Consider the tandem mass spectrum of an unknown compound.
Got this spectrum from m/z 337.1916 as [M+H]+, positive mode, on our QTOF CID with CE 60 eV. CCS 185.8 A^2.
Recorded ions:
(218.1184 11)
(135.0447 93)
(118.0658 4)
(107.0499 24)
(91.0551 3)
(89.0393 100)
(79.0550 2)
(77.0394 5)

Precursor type [M+H]+; M(neutral) = 337.1916 - 1.0073 = 336.1843 Da.
There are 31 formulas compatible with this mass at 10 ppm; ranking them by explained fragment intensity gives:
C21H24N2O2 +1.6 ppm, 100%
C18H25FN2O3 -1.8 ppm, 100%
C16H25ClN6 +4.2 ppm, 100%
Tied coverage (C21H24N2O2 / C16H25ClN6). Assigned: C21H24N2O2 | +1.6 ppm | RDBE 11
Fragment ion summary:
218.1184 C13H16NO2+, loss of C8H9N
135.0447 C8H7O2+, loss of C13H18N2
118.0658 C8H8N+, loss of C13H17NO2
107.0499 C7H7O+, loss of C14H18N2O
91.0551 C7H7+, loss of C14H18N2O2; benzyl/tropylium
89.0393 C7H5+, loss of C14H20N2O2
77.0394 C6H5+, loss of C15H20N2O2; phenyl
The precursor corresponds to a C21H24N2O2 species with structure O=C(c1cccc(CO)c1)N1CCCC1CN1CCc2ccccc21.
